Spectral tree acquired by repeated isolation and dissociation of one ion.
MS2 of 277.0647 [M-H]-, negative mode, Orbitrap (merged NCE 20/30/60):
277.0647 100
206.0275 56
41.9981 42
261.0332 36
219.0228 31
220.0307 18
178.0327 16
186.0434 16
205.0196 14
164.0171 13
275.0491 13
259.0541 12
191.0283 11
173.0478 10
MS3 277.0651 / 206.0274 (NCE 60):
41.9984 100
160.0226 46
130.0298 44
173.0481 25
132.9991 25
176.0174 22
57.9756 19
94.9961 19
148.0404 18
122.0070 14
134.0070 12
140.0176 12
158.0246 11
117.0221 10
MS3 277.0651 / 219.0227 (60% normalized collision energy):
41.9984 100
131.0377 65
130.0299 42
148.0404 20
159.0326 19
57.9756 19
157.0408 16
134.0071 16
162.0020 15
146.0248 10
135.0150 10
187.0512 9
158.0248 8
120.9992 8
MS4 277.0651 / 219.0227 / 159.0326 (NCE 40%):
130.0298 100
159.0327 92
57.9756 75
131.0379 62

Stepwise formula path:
C13H13N2O3S-, minus C3H5NO gives C10H8NO2S-
C13H13N2O3S-, minus C3H6O gives C10H7N2O2S-, minus CH2NS gives C9H5NO2-
1. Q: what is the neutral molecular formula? C13H14N2O3S
2. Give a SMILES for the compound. CC1(O)CN(C(=O)c2ccc3c(c2)NC(=O)CS3)C1
